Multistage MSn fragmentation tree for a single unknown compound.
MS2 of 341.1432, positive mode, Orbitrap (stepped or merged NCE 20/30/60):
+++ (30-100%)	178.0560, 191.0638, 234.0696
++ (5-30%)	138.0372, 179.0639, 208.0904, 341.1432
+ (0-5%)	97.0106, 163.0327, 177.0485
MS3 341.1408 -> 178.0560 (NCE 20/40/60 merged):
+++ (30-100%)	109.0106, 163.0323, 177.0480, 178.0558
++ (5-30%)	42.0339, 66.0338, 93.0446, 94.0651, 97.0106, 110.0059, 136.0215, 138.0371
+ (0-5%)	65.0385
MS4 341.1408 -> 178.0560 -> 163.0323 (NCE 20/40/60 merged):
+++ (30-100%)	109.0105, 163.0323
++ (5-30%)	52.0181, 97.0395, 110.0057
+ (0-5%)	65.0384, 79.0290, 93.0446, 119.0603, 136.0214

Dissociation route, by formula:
C18H21N4OS+ -(C9H11N2O)-> C9H10N2S+ -(CH3)-> C8H7N2S+
Adduct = [M+H]+
Formula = C18H20N4OS
Smiles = Cc1ccccc1NC(=O)NCCc1nc(-c2cccs2)cn1C
